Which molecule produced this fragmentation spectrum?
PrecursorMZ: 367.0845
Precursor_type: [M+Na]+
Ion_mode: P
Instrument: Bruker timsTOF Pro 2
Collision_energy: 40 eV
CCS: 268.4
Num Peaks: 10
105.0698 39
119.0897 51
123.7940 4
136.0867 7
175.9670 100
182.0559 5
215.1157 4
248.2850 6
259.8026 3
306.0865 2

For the [M+Na]+ case the neutral comes to 367.0845 - 22.9892 = 344.0953 Da.
Formula: C16H16N4O3S, +2.8 ppm, RDBE 11 (one of 96 candidates at 10 ppm).
Main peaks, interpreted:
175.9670 C5HN2NaO2S+, loss of C11H15N2O
105.0698 C8H9+, loss of C8H7N4NaO3S
These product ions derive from c1c(S(=O)(=O)Nc2cccnc2-n2cccn2)ccc(OC)c1C, molecular formula C16H16N4O3S.
